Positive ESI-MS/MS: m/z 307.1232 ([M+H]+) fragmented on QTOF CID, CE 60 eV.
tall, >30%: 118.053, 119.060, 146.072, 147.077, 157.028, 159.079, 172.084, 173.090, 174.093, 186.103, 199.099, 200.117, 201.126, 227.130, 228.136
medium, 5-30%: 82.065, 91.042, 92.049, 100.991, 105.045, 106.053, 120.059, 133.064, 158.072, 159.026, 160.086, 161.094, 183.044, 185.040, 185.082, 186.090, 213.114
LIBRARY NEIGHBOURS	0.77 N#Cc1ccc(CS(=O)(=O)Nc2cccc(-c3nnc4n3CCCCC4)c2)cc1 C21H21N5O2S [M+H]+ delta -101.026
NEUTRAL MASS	306.1150
FORMULA	C14H18N4O2S
PRECURSOR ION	C14H19N4O2S+
SMILES	C1CCCCc2nnc(-c3cccc(NS(C)(=O)=O)c3)n21
